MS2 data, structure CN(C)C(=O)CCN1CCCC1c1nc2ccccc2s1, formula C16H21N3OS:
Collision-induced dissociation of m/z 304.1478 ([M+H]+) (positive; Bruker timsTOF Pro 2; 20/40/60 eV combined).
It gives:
72.045 219
82.065 238
100.076 470
136.022 25
169.135 999
173.030 28
188.054 54
217.080 56
304.149 103
Ion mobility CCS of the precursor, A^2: 169.8
